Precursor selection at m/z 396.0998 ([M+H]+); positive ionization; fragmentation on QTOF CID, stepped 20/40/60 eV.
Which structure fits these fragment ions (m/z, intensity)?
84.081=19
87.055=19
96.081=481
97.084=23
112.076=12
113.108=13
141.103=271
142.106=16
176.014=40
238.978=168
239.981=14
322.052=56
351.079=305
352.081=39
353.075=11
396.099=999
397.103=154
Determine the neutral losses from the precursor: CH3NO (formamide (or NH3 + CO)) to 351.079. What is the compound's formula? C17H19Cl2N5O2. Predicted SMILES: NC(=O)CN1CCCC(NC(=O)c2ccn(-c3ccc(Cl)cc3Cl)n2)C1.
